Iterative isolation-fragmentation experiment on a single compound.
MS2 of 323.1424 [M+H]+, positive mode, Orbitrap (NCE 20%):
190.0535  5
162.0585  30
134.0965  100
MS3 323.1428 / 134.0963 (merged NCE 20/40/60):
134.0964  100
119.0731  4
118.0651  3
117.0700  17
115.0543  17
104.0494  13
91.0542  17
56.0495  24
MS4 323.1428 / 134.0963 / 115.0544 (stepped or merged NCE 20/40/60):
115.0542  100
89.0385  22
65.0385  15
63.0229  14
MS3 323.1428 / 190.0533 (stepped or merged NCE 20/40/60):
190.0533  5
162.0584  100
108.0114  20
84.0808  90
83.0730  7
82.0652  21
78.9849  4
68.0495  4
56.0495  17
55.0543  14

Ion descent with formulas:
C16H23N2O3S+, minus C7H11NO3S gives C9H12N+, minus H5N gives C9H7+
C16H23N2O3S+, minus C9H11N gives C7H12NO3S+
Question: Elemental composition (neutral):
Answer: C16H22N2O3S
Question: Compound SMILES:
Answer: CS(=O)(=O)N1CCC(C(=O)NC2(c3ccccc3)CC2)CC1
